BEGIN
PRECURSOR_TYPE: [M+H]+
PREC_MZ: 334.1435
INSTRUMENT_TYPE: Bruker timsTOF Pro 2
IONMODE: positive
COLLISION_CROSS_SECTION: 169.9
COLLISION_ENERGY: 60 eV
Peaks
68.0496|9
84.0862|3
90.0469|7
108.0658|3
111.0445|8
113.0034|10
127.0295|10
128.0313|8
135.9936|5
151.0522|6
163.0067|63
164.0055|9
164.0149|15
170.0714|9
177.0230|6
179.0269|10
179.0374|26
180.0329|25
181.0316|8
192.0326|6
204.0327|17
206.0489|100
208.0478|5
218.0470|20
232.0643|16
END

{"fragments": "170.0714 C10H8N3+, 127.0295 C8H3N2+, 108.0658 C6H8N2+, 68.0496 C4H6N+", "formula": "C16H20ClN5O", "rdbe": "9", "groups": "amide, tertiary amine, aniline nitrogen, pyridine, piperazine, aryl chloride", "smiles": "CN(C)CC(=O)N1CCN(c2ccc3cc(Cl)cnc3n2)CC1"}
